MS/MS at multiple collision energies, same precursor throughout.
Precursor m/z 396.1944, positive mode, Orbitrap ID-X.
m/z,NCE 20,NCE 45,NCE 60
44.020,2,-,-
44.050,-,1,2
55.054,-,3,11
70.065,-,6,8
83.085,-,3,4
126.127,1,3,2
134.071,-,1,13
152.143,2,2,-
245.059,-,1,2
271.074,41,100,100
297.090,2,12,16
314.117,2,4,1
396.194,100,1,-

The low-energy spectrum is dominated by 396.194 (C22H27ClN5+), the high-energy spectrum by 271.074 (C14H12ClN4+).
1. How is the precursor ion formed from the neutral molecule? [M+H]+
2. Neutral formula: C22H26ClN5
3. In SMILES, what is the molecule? Clc1ccc(-c2cc3c(N4CCN(C5CCCCC5)CC4)nccn3n2)cc1
